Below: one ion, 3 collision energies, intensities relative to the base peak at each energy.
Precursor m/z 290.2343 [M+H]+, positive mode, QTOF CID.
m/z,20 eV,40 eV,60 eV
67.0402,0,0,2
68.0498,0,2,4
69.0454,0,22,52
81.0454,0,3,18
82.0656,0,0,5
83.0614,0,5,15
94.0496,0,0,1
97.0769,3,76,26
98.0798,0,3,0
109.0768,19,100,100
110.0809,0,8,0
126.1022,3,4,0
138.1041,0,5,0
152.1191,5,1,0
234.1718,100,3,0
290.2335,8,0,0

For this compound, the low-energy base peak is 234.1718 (C12H20N5+) and the high-energy base peak is 109.0768 (C6H9N2+).
Formula	C16H27N5
Smiles	CCn1nccc1CNC(C)c1cn(C(C)(C)C)nc1C
